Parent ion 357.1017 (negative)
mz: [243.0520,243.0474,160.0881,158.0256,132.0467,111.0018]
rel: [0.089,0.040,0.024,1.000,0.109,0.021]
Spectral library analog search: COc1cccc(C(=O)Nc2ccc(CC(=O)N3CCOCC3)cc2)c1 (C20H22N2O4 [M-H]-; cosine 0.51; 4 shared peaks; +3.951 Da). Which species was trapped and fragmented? [M-H]-. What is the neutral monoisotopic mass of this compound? 358.1084. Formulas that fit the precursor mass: C19H19ClN2O3 (+1.6 ppm), C11H17F3N4O6 (-2.9 ppm), C9H20ClFN8O2S (-3.6 ppm); 105 CHNOPSFCl formulas within 10 ppm. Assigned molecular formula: C19H19ClN2O3. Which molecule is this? 3-chloro-N-{4-[2-(morpholin-4-yl)-2-oxoethyl]phenyl}benzamide. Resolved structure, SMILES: c1(Cl)cccc(C(=O)Nc2ccc(CC(=O)N3CCOCC3)cc2)c1. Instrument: Bruker timsTOF Pro 2. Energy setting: 60 eV. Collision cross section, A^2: 192.2.
